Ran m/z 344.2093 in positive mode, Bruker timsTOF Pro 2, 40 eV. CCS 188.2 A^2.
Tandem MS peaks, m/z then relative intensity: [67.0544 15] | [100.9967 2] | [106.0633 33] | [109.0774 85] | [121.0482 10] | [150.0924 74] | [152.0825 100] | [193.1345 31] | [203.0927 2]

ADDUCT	[M+H]+
FORMULA	C18H25N5O2
FRAGMENTS	193.1345 C11H17N2O+; 152.0825 C7H10N3O+; 150.0924 C9H12NO+; 109.0774 C6H9N2+; 106.0633 C7H8N+
SMILES	N1(c2ccccc2OC)CCN(C(=O)NCc2cc(C)nn2C)CC1
